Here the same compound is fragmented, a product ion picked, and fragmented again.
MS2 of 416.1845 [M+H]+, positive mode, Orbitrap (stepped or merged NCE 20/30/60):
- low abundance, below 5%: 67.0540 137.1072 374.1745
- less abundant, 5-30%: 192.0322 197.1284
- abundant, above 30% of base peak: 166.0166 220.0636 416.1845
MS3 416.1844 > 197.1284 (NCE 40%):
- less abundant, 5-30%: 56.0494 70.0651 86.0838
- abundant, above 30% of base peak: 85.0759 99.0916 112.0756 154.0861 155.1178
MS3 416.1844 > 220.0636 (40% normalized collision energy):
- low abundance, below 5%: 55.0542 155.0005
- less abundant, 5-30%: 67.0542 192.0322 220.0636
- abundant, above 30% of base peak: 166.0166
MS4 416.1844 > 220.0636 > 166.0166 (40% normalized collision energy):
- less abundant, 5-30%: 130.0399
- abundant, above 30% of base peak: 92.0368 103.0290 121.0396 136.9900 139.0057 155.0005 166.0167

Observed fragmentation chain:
C21H27ClN5O2+ -(C11H10ClN3)-> C10H17N2O2+
C21H27ClN5O2+ -(C10H16N2O2)-> C11H11ClN3+ -(C4H6)-> C7H5ClN3+
1. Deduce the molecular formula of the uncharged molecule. C21H26ClN5O2
2. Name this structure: 6-(4-{[4-(4-acetylpiperazin-1-yl)but-2-yn-1-yl]oxy}piperidin-1-yl)-5-chloropyridine-3-carbonitrile
3. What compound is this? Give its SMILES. C(#CCOC1CCN(c2ncc(C#N)cc2Cl)CC1)CN1CCN(C(C)=O)CC1
